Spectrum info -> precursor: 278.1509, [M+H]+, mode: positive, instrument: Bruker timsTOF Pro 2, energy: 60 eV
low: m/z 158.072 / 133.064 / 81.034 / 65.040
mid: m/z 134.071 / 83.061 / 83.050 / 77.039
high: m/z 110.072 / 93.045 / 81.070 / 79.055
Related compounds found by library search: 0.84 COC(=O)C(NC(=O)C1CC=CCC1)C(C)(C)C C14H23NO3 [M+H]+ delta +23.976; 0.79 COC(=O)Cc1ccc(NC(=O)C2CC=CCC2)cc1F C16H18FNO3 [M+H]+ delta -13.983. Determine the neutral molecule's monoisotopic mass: 277.1426. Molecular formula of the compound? C14H19N3O3. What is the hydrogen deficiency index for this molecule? 7. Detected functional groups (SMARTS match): amide, pyridine. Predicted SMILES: c1(NC(=O)C2CCCOCC2)ncccc1NC(C)=O.
